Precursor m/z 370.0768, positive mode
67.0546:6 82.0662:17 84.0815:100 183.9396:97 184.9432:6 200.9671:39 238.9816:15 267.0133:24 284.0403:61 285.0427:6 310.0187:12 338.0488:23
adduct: [M+H]+
formula: C15H20BrN3O3
fragments: 338.0488 C14H17BrN3O2+; 284.0403 C11H15BrN3O+; 267.0133 C11H12BrN2O+; 238.9816 C9H8BrN2O+; 200.9671 C6H6BrN2O+; 183.9396 C6H3BrNO+; 84.0815 C5H10N+; 82.0662 C5H8N+
smiles: COCCC(=O)N1CCC(NC(=O)c2ccncc2Br)CC1
instrument: Bruker timsTOF Pro 2
collision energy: 40 eV
ccs: 176.0
